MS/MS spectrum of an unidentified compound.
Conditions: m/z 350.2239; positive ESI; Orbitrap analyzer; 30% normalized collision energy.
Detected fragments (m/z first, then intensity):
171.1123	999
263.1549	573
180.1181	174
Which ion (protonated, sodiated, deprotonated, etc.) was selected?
[M+H]+
Losses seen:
C4H9NO (morpholine) to 263.1549
Formula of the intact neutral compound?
C19H28FN3O2
Note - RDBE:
7
What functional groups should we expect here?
tertiary amine, urea, benzene ring, morpholine, pyrrolidine, aryl fluoride
Translate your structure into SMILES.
CC(CN1CCOCC1)NC(=O)N1CCCC1Cc1ccc(F)cc1
